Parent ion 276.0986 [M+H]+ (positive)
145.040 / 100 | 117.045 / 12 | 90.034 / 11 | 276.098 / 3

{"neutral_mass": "275.0906", "candidate_formulas": "C13H13N3O4 (+2.6 ppm), C12H18ClNO4 (-4.0 ppm), C8H19FNO6P (-7.6 ppm); 30 CHNOPSFCl formulas within 10 ppm", "formula": "C13H13N3O4", "smiles": "c12ccccn1ncc2C(=O)N1CCOC(C(=O)O)C1", "instrument": "Bruker timsTOF Pro 2", "collision_energy": "20/40/60 eV combined", "ccs": "157.5"}
